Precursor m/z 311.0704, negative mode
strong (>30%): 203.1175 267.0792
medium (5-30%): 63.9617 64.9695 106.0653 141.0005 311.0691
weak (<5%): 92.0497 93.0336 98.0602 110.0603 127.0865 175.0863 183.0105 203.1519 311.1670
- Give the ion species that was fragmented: [M-H]-
- what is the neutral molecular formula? C13H16N2O5S
- Note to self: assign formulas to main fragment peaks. 267.0792 C12H15N2O3S-, 141.0005 C6H5O2S-, 92.0497 C6H6N-, 64.9695 HO2S-, 63.9617 O2S-
- What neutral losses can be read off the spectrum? CO2 (carbon dioxide) to 267.0792
- How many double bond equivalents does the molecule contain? 7
- SMILES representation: CNC(=O)C1CCCN1S(=O)(=O)c1ccccc1C(=O)O
- Instrument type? Orbitrap ID-X
- CE: stepped or merged NCE 15/20/60
